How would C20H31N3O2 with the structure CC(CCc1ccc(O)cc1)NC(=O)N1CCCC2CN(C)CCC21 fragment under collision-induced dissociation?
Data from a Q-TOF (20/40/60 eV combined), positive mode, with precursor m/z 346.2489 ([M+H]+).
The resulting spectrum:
mass/charge	RelativeIntensity	label
95.0862	4	C7H11+
107.0500	6	C7H7O+
110.0972	10	C7H12N+
112.1128	4	C7H14N+
124.1128	7	C8H14N+
155.1553	26	C9H19N2+
181.1345	47	C10H17N2O+
346.2494	100	C20H32N3O2+
